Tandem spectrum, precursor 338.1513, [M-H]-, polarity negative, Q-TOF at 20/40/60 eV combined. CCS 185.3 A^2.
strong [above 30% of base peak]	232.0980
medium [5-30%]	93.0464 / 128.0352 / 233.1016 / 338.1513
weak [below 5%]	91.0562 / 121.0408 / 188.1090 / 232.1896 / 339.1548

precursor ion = C19H20N3O3-
formula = C19H21N3O3
groups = amide; lactam; alcohol; benzene ring; pyridine
smiles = O=C(Nc1cnccc1CO)C1CC(=O)N(CCc2ccccc2)C1
